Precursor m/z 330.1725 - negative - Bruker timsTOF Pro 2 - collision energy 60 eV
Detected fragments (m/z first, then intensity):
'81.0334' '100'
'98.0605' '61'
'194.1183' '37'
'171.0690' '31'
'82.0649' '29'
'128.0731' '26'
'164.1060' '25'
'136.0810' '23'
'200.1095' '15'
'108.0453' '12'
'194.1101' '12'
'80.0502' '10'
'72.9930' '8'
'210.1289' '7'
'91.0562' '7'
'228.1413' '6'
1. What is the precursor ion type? [M-H]-
2. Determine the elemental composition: C19H25NO4
3. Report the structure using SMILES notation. c1(C2(NC(=O)C3CC(C)C(C(=O)O)O3)CCCC2)cccc(C)c1
